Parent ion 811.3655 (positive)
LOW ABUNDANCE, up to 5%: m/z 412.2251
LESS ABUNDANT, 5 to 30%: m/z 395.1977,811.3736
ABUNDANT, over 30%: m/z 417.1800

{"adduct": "[2M+Na]+", "formula": "C23H26N2O4", "instrument": "Bruker timsTOF Pro 2", "collision_energy": "20 eV", "ccs": "286.0"}
